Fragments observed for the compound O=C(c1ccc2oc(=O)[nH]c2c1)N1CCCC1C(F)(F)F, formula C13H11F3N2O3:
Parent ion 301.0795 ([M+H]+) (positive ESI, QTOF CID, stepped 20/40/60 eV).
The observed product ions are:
Large (over 30%):
162.0190	301.0793
Medium (5 to 30%):
103.0357	106.0292	134.0239	166.0482	281.0731
Small (up to 5%):
78.0345	123.0418	124.0373	160.0280
